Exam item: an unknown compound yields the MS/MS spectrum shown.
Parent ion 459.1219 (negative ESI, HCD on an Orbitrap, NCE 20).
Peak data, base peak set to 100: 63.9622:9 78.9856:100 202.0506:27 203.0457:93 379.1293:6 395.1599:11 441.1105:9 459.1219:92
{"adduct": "[M-H]-", "formula": "C22H24N2O7S", "name": "Apremilast", "smiles": "CCOc1cc(C(CS(C)(=O)=O)N2C(=O)c3cccc(NC(C)=O)c3C2=O)ccc1OC"}
